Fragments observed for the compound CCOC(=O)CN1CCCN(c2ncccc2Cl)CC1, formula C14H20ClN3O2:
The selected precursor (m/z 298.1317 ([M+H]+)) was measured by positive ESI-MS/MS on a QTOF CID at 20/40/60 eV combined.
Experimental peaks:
mz_values: [76.019, 105.045, 111.995, 114.011, 116.071, 128.025, 129.023, 141.022, 142.087, 144.102, 153.022, 155.038, 169.053, 181.053, 224.096, 298.132]
intensity_values: [3, 5, 32, 3, 5, 6, 4, 100, 4, 23, 3, 31, 98, 8, 3, 90]
annotation: ["C5H2N+", "C6H5N2+", "C5H3ClN+", "C5H5ClN+", "C5H10NO2+", null, "C5H6ClN2+", "C6H6ClN2+", "C7H12NO2+", "C7H14NO2+", "C7H6ClN2+", "C7H8ClN2+", "C8H10ClN2+", "C9H10ClN2+", "C11H15ClN3+", "C14H21ClN3O2+"]
